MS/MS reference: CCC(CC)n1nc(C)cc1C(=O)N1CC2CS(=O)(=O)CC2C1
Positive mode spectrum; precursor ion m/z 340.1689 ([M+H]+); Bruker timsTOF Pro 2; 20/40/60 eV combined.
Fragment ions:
# m/z	Height
109.0404	100
162.0589	13
270.0918	70
340.1701	11
Collision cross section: 178.1
